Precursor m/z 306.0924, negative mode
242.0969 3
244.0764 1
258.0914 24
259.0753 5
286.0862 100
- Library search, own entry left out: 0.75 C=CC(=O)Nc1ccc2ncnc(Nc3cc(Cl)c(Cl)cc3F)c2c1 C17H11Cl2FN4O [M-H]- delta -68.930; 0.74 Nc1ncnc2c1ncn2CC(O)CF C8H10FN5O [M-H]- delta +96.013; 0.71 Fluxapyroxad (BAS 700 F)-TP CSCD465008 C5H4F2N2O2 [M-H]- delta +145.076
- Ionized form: [M-H]-
- Which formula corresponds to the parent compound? C19H14FNO2
- Annotated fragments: 286.0862 C19H12NO2-; 259.0753 C18H11O2-; 258.0914 C18H12NO-; 242.0969 C18H12N-
- What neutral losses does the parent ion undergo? FH (hydrogen fluoride) to 286.0862
- Structure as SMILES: N#CCc1ccccc1C#Cc1ccc(CCC(=O)O)c(F)c1
- Which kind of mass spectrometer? Orbitrap ID-X
- Which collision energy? 20% (normalized)
